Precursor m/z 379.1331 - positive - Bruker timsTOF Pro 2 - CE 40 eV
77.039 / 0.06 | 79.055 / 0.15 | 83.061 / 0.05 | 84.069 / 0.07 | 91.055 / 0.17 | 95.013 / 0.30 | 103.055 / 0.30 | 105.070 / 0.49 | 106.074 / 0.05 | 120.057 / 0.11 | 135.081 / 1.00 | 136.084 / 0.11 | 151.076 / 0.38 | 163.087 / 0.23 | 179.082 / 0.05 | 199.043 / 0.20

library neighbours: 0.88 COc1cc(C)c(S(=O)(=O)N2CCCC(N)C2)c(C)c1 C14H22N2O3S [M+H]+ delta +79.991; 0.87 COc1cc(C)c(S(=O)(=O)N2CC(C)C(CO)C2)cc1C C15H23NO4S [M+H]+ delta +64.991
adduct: [M+H]+
neutral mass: 378.1249
formula: C18H22N2O5S
smiles: c1ccoc1C(=O)N1CCN(S(=O)(=O)c2ccc(OC)c(CC)c2)CC1
